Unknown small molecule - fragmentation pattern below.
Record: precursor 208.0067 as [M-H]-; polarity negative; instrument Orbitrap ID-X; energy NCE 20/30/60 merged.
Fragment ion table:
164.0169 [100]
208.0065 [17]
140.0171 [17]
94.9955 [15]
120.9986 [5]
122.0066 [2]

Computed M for [M-H]-: 208.0067 + 1.0073 = 209.0140
There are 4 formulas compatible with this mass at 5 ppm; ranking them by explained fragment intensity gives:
C9H7NO3S -3.3 ppm, 100%
C7H9F2NS2 -2.3 ppm, 16%
C6H5F2NO5 +1.9 ppm, 0%
C7HF2N5O -4.5 ppm, 0%
Second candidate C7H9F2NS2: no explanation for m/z 164.0169. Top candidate C9H7NO3S: C8H6NOS-.
Since C9H7NO3S explains more fragment intensity than any rival, it was chosen (-3.3 ppm, RDBE 7).
Going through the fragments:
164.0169 C8H6NOS-, loss of carbon dioxide (CO2)
140.0171 C6H6NOS-, loss of C3O2
120.9986 C6H3NS-, loss of C3H3O3
Everything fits O=C1CSc2ccc(C(=O)O)cc2N1, a C9H7NO3S molecule.
